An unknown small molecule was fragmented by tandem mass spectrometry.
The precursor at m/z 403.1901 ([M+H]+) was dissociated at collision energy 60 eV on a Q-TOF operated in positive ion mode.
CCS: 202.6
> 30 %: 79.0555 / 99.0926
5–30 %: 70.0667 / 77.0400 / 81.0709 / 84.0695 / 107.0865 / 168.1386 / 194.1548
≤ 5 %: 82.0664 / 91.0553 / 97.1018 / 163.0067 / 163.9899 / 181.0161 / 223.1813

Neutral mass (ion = [M+H]+): 403.1901 - 1.0073 = 402.1828 Da.
Elemental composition C21H27ClN4O2 (+1.4 ppm, RDBE 10), picked from 113 formulas within 10 ppm.
Peak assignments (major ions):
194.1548 C12H20NO+, loss of C9H8ClN3O
168.1386 C10H18NO+, loss of C11H10ClN3O
107.0865 C8H11+, loss of C13H17ClN4O2
99.0926 C5H11N2+, loss of C16H17ClN2O2
84.0695 C4H8N2+, loss of C17H20ClN2O2
81.0709 C6H9+, loss of C15H19ClN4O2
79.0555 C6H7+, loss of C15H21ClN4O2
77.0400 C6H5+, loss of C15H23ClN4O2; phenyl
70.0667 C4H8N+, loss of C17H20ClN3O2
The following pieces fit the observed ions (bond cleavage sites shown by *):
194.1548 *CCN(CC*)C(=O)CCC1CCCC1
99.0926 *CN1CCN(*)CC1
84.0695 *N1CCN(*)CC1
81.0709 *CC1CCCC1
We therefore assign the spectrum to C1CN(C(=O)CCC2CCCC2)CCN1Cc1nc2ccc(Cl)cc2c(=O)[nH]1, a compound of formula C21H27ClN4O2.
